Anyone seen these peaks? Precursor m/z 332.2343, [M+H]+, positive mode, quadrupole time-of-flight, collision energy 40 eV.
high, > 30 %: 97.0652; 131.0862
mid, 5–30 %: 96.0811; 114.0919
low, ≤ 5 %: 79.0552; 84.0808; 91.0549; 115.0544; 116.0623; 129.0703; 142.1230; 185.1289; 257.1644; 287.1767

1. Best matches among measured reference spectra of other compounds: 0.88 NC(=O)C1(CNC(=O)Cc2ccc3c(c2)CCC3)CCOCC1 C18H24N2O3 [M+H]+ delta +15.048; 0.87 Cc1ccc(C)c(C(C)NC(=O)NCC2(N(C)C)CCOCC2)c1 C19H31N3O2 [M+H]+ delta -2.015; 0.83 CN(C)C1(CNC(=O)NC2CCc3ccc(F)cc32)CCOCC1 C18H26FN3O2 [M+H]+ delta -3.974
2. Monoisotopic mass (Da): 331.2260
3. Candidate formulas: C12H29N9S (+1.1 ppm), C18H34ClNO2 (-2.4 ppm), C19H29N3O2 (+3.2 ppm), C14H27F2N7 (-7.8 ppm); 13 CHNOPSFCl formulas within 10 ppm
4. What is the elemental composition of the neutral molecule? C19H29N3O2
5. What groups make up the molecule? tertiary amine; urea; benzene ring
6. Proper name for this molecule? 3-[(2,3-dihydro-1H-inden-5-yl)methyl]-1-{[4-(dimethylamino)oxan-4-yl]methyl}urea
7. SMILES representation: c1cc(CNC(=O)NCC2(N(C)C)CCOCC2)cc2c1CCC2
